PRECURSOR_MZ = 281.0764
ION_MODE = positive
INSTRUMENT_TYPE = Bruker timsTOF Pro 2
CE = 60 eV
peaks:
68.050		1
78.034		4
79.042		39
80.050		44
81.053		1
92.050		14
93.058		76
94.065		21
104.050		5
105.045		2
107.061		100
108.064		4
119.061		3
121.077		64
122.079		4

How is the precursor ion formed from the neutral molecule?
[M+H]+
What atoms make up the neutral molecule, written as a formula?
C13H13FN2O2S
Identify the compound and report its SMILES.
c1cc(F)ccc1S(=O)(=O)N(C)Cc1cccnc1
Any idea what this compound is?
4-fluoro-N-methyl-N-[(pyridin-3-yl)methyl]benzene-1-sulfonamide
